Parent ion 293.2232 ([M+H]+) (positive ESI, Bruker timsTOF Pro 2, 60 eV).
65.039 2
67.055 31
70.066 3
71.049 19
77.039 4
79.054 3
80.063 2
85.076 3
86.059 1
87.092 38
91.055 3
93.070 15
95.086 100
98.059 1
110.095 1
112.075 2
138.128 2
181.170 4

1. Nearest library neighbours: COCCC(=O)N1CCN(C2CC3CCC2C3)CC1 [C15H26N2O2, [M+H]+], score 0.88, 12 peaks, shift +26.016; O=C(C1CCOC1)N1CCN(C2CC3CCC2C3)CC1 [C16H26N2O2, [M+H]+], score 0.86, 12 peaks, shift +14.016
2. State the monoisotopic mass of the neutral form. 292.2151
3. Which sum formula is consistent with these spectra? C17H28N2O2
4. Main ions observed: 95.086 C7H11+, 87.092 C4H11N2+, 67.055 C5H7+
5. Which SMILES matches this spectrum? O=C(CC1CCCO1)N1CCN(C2CC3CCC2C3)CC1
6. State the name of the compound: 1-(4-{bicyclo[2.2.1]heptan-2-yl}piperazin-1-yl)-2-(oxolan-2-yl)ethan-1-one
